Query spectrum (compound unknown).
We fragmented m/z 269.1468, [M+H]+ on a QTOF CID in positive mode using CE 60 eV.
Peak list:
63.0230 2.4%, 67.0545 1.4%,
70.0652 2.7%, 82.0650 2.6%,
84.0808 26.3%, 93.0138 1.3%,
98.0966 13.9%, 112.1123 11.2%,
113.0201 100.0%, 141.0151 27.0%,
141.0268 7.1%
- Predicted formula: C14H18F2N2O
- Predicted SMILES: CCN1CCCC1CNC(=O)c1cc(F)cc(F)c1
